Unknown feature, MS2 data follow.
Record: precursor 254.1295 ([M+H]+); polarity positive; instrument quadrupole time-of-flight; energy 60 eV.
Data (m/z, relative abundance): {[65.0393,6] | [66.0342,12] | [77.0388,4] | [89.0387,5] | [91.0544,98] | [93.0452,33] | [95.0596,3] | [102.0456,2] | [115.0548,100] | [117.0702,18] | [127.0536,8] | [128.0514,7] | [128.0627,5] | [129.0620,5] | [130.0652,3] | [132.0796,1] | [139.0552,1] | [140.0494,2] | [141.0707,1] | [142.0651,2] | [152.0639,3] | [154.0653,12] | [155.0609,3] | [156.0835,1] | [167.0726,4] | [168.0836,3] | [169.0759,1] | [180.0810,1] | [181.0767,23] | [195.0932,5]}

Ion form [M+H]+; neutral M computed as 254.1295 - 1.0073 = 253.1222.
11 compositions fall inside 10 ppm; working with C15H15N3O (+2.8 ppm; RDBE 10).
Consistent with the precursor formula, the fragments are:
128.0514 C9H6N+, loss of C6H10N2O
117.0702 C9H9+, loss of C6H7N3O
115.0548 C9H7+, loss of C6H9N3O
93.0452 C5H5N2+, loss of C10H11NO
91.0544 C7H7+, loss of C8H9N3O; benzyl/tropylium
89.0387 C7H5+, loss of C8H11N3O
66.0342 C4H4N+, loss of C11H12N2O
The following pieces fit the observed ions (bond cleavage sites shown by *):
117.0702 *CC1Cc2ccccc21
115.0548 *CC1Cc2ccccc21
93.0452 *c1cnc(C)cn1
91.0544 *Cc1ccccc1*
Record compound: N-({bicyclo[4.2.0]octa-1,3,5-trien-7-yl}methyl)-5-methylpyrazine-2-carboxamide [C15H15N3O] c1ccc2c(c1)C(CNC(=O)c1cnc(C)cn1)C2
